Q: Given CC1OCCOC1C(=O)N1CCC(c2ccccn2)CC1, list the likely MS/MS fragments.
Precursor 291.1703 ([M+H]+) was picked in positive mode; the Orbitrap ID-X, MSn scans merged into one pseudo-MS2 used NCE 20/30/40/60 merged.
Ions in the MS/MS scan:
LARGE, > 30 %:
291.1703, 163.1228, 146.0963, 101.0595, 57.0333
MEDIUM, 5–30 %:
263.1753, 189.1021, 131.0728, 130.0650, 117.0572, 75.0438, 45.0334
SMALL, ≤ 5 %:
273.1598, 247.1441, 229.1336, 161.1072, 136.0755, 132.0806, 118.0650, 67.0541
